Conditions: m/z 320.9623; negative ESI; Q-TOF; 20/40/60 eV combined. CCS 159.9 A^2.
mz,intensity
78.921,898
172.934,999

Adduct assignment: [M-H]-. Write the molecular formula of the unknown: C11H7BrN4O3. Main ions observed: 172.934 C4H2BrN2O-, 78.921 Br-. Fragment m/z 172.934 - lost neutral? C7H4N2O2. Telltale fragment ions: 78.921 = bromide. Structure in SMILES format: O=c1c(Br)cncn1Cc1nc(-c2ccco2)no1. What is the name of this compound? 5-bromo-3-{[3-(furan-2-yl)-1,2,4-oxadiazol-5-yl]methyl}-3,4-dihydropyrimidin-4-one.
